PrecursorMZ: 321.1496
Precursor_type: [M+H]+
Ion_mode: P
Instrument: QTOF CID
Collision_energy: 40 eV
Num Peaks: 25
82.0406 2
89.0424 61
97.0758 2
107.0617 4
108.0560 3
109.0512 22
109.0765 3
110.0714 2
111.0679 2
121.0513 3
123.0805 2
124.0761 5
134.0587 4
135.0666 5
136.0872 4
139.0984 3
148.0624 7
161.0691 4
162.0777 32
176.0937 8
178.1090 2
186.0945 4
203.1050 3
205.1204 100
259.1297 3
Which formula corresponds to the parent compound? C14H20N6OS
What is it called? 2-(methylsulfanyl)-1-(4-{[1,2,4]triazolo[1,5-a]pyrazin-5-yl}piperazin-1-yl)butan-1-one
What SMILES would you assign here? CCC(SC)C(=O)N1CCN(c2cncc3ncnn23)CC1
